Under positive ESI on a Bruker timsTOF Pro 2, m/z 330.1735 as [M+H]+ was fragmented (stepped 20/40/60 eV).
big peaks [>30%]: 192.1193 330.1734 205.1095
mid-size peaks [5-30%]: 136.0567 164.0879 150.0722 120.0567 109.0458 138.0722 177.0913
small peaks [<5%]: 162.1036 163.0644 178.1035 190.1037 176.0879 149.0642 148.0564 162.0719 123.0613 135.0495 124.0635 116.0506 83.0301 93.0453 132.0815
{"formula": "C17H20FN5O", "rdbe": "10", "smiles": "Cc1ccc(F)c(N2CCCC(Nc3ccc(C(N)=O)nn3)C2)c1"}
